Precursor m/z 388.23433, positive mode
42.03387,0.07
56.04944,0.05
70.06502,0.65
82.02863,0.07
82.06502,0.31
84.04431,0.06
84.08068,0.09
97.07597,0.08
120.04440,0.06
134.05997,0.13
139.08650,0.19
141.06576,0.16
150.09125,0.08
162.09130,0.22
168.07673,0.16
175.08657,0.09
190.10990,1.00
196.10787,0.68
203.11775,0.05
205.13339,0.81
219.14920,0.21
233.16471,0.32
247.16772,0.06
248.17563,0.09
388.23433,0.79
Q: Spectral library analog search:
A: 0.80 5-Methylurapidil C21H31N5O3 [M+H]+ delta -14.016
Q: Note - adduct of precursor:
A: [M+H]+
Q: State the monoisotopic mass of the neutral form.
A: 387.2270
Q: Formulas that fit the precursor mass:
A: C20H29N5O3 (0.0 ppm), C18H31F2N5S (+0.6 ppm), C19H33NO7 (+3.5 ppm), C20H32ClF2N3 (+4.6 ppm); 23 CHNOPSFCl formulas within 5 ppm
Q: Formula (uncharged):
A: C20H29N5O3
Q: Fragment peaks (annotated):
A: 205.13339 C12H17N2O+, 196.10787 C9H14N3O2+, 70.06502 C4H8N+
Q: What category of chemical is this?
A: Diazinanes / Piperazines
Q: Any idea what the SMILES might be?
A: COc1ccccc1N1CCN(CCCNc2cc(=O)n(C)c(=O)n2C)CC1
Q: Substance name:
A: urapidil
Q: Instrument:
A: Orbitrap ID-X
Q: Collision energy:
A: NCE 20/45/60 merged
